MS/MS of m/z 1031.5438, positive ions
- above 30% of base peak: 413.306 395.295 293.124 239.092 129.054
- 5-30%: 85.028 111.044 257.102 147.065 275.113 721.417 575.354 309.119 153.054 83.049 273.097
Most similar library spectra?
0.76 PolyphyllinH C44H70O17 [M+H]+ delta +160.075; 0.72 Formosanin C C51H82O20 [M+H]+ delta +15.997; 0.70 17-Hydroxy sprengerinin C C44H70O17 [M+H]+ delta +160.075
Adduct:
[M+H-H2O]+
Neutral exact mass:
1048.5454
Which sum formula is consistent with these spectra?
C51H84O22
Structural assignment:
COC1(CCC(C)COC2OC(CO)C(O)C(O)C2O)OC2CC3C4CC=C5CC(OC6OC(CO)C(OC7OC(CO)C(O)C7O)C(OC7OC(C)C(O)C(O)C7O)C6O)CCC5(C)C4CCC3(C)C2C1C
Isolated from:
Paris polyphylla
MS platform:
Orbitrap ID-X
CE:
20% (normalized)
